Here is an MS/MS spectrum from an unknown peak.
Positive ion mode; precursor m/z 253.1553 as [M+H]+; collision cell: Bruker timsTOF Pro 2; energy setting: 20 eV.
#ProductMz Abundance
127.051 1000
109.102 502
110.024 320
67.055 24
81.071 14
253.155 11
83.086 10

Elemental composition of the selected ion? C13H21N2O3+. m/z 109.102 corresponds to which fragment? C8H13+. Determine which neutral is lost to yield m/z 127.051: C8H14O. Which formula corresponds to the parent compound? C13H20N2O3. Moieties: amide; alcohol. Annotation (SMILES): Cc1conc1C(=O)NC1(CO)CCCC1(C)C. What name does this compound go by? N-[1-(hydroxymethyl)-2,2-dimethylcyclopentyl]-4-methyl-1,2-oxazole-3-carboxamide.
